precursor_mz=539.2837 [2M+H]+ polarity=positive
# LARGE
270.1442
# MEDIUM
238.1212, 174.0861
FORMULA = C12H19N3O4
FRAGMENTS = 270.1442 C12H20N3O4+; 174.0861 C6H12N3O3+
RDBE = 5
GROUPS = amide; methoxy
NAME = N-{2-[5-(methoxymethyl)-2-oxo-2,3-dihydro-1,3,4-oxadiazol-3-yl]ethyl}cyclopentanecarboxamide
SMILES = COCc1nn(CCNC(=O)C2CCCC2)c(=O)o1
INSTRUMENT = Bruker timsTOF Pro 2
COLLISION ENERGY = 20 eV
CCS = 222.9
